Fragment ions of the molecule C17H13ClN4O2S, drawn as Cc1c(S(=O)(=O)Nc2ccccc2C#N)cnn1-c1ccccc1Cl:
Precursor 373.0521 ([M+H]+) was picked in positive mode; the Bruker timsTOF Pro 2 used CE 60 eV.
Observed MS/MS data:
# abundant (> 30 %)
111.0001 [C6H4Cl+]	130.0657	138.0111	140.0267	157.0765 [C10H9N2+]	164.0264	191.0376 [C10H8ClN2+]	192.0451
Ion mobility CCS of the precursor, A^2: 179.7
